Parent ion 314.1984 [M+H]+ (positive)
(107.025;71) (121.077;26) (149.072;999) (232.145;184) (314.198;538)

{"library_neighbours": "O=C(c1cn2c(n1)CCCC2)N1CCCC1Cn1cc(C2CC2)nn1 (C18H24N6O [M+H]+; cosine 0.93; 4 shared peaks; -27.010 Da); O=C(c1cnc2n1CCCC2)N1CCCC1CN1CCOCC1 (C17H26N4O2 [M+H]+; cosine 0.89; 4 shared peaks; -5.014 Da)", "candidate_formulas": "C17H23N5O (+2.8 ppm), C16H28ClN3O (-3.1 ppm), C17H31NS2 (+4.3 ppm); 16 CHNOPSFCl formulas within 10 ppm", "formula": "C17H23N5O", "precursor_ion": "C17H24N5O+", "smiles": "Cc1cnn(C2CCCN(C(=O)c3cn4c(n3)CCCC4)C2)c1", "instrument": "Bruker timsTOF Pro 2", "collision_energy": "stepped 20/40/60 eV", "ccs": "175.9"}
